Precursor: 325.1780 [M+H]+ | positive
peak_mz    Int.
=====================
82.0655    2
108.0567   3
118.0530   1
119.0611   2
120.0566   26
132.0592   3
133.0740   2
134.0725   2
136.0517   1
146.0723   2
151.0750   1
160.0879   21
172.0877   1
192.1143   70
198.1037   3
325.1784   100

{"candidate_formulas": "C16H33ClS2 (-1.5 ppm), C17H20N6O (+2.7 ppm), C22H22F2 (+5.4 ppm); 35 CHNOPSFCl formulas within 10 ppm", "formula": "C17H20N6O", "smiles": "COC1CC(CNc2cc(C)nc(C#N)c2)N(c2ccncn2)C1", "instrument": "Bruker timsTOF Pro 2", "collision_energy": "20/40/60 eV combined", "ccs": "181.1"}
